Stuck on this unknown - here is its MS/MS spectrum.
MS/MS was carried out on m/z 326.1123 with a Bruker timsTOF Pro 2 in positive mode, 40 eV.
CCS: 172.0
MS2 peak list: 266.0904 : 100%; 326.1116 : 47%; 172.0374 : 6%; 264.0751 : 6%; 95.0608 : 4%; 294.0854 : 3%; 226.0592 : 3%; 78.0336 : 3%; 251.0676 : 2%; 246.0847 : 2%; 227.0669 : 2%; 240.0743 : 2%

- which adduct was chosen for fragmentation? [M+H]+
- Top-ranked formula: C15H14F3N3O2
- Which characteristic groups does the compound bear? ester, methoxy, benzene ring, trifluoromethyl
- Structure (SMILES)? COC(=O)C1CCn2c(nnc2-c2cccc(C(F)(F)F)c2)C1
